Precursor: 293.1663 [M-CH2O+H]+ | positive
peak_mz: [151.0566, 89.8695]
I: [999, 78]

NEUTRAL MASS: 322.1693
FORMULA: C17H23FN2O3
SMILES: C=CCC(CC)NC(=O)NCCc1cc(F)cc2c1OCOC2
INSTRUMENT: Bruker timsTOF Pro 2
COLLISION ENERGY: 20 eV
CCS: 170.8
